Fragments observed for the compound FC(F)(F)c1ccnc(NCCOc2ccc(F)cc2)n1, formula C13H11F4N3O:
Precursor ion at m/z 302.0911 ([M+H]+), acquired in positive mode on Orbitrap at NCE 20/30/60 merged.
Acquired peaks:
100.0189 3
129.0255 4 C5H3F2N2+
147.0361 2
148.0365 3
150.0459 4 C7H5FN3+
163.0474 7
164.0428 3 C5H5F3N3+
169.0443 19
170.0522 14 C7H6F2N3+
190.0586 100 C7H7F3N3+
302.0912 18 C13H12F4N3O+
